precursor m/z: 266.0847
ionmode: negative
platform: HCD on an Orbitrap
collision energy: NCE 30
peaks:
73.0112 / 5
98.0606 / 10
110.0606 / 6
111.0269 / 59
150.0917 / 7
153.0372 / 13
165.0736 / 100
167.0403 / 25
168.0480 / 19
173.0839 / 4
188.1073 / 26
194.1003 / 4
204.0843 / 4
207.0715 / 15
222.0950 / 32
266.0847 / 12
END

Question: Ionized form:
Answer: [M-H]-
Question: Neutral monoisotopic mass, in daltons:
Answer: 267.0929
Question: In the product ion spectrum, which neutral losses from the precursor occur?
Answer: CO2 (carbon dioxide) to 222.0950
Question: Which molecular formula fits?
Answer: C13H17NO3S
Question: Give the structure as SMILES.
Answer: Cc1cc(C(=O)N(CC(=O)O)CC2CC2)c(C)s1
